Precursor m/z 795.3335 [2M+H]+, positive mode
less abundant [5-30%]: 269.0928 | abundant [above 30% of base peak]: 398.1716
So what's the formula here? C21H23N3O5. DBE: 12. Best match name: 1-[4-(4,5,6,7-tetrahydro-1,2-benzoxazole-3-amido)benzoyl]piperidine-4-carboxylic acid. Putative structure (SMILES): O=C(O)C1CCN(C(=O)c2ccc(NC(=O)c3noc4c3CCCC4)cc2)CC1. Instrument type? Bruker timsTOF Pro 2. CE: 40 eV. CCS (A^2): 290.1.
